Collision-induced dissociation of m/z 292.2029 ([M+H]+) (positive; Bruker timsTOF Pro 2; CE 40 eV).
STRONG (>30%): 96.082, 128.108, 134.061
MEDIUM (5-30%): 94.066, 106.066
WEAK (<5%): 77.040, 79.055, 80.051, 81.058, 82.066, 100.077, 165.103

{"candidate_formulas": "C9H25N9S (+0.9 ppm), C14H30NO3P (-2.4 ppm), C15H30ClNO2 (-3.0 ppm), C16H25N3O2 (+3.3 ppm), C11H26ClN7 (+6.2 ppm); 9 CHNOPSFCl formulas within 10 ppm", "formula": "C16H25N3O2", "rdbe": "6", "smiles": "COC1CC(CN(C)C(=O)Cc2ccc(C)nc2)N(C)C1"}
